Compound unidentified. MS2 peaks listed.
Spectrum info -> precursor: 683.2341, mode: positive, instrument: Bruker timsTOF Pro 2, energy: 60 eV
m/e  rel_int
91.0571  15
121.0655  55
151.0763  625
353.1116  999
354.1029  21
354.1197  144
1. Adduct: [2M+Na]+
2. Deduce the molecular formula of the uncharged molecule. C17H18N2O5
3. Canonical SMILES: COC(=O)c1ccc(C(=O)NCc2ccc(OC)cc2OC)nc1
